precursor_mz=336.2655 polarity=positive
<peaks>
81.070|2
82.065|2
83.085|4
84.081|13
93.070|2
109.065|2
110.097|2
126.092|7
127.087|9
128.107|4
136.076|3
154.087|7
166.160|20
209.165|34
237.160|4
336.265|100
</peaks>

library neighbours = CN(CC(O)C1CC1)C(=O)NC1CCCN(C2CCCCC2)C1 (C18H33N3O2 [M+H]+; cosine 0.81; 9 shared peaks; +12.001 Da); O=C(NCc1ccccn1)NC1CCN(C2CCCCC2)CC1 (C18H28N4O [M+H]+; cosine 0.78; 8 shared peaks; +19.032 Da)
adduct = [M+H]+
formula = C19H33N3O2
diagnostic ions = 84.081 = tetrahydropyridinium (piperidine type)
smiles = O=C(NC1CCN(C2CCCCC2)CC1)N1CCC2CCC(O)C21
name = rac-(3aR,6S,6aS)-N-(1-cyclohexylpiperidin-4-yl)-6-hydroxy-octahydrocyclopenta[b]pyrrole-1-carboxamide
instrument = Bruker timsTOF Pro 2
collision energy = 20/40/60 eV combined
ccs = 185.3
